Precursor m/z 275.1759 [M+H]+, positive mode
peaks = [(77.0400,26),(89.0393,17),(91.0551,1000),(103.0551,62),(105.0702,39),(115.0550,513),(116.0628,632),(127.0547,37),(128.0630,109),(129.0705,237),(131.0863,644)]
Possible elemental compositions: C16H22N2O2 (+1.8 ppm), C11H22F4N2O (+6.6 ppm), C9H19FN8O (+7.4 ppm); 8 CHNOPSFCl formulas within 10 ppm. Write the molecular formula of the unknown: C16H22N2O2. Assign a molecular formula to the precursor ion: C16H23N2O2+. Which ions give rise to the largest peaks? 131.0863 C10H11+, 129.0705 C10H9+, 116.0628 C9H8+, 115.0550 C9H7+, 91.0551 C7H7+. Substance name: (2R,3S)-4-[(2,3-dihydro-1H-inden-5-yl)methyl]-2-methylmorpholine-3-carboxamide. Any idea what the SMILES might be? CC1OCCN(Cc2ccc3c(c2)CCC3)C1C(N)=O. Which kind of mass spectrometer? Bruker timsTOF Pro 2. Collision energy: 60 eV. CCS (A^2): 166.5.
